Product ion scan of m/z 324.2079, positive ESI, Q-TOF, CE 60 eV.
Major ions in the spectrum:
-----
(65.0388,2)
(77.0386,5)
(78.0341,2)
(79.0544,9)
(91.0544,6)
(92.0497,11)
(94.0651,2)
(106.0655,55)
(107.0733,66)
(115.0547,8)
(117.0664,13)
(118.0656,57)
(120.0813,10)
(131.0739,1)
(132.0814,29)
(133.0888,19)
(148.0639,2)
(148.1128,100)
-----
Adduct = [M+H]+
Precursor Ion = C20H26N3O+
Fragments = 148.1128 C10H14N+; 118.0656 C8H8N+; 107.0733 C7H9N+
Formula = C20H25N3O
Smiles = Cc1cccnc1C(NC(=O)NC1Cc2ccccc2C1)C(C)C
